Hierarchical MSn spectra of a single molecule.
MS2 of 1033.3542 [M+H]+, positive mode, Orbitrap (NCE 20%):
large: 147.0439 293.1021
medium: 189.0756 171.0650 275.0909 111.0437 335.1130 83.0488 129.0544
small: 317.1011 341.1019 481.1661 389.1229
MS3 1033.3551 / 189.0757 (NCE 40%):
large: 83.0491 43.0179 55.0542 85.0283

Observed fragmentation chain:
C49H61O24+, minus C41H48O19 gives C8H13O5+
Suggest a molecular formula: C49H60O24. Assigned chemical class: Flavonoid glycosides. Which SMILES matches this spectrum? CC(=O)OC1C(OC2C(C)OC(Oc3cc(O)c(C4OCC(O)C(O)C4OC4OC(C)C(O)C(O)C4O)c(O)c3C(=O)CCc3ccc(O)cc3)C(OC(=O)C=Cc3ccc(O)cc3)C2O)OC(C)C(O)C1O.
